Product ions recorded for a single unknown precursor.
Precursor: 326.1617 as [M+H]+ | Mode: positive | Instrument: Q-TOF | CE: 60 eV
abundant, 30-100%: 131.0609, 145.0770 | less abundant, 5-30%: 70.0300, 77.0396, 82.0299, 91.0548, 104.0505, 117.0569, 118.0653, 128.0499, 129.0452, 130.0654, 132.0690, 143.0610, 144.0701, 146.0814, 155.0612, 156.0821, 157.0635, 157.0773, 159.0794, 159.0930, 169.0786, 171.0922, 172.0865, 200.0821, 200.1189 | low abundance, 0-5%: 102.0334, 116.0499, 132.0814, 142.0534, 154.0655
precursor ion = C17H20N5O2+
fragments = 145.0770 C9H9N2+, 131.0609 C8H7N2+, 129.0452 C8H5N2+, 128.0499 C9H6N+, 104.0505 C7H6N+
formula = C17H19N5O2
smiles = c1ccc(N2CCCN(C(=O)NCc3ccon3)CC2)c(C#N)c1
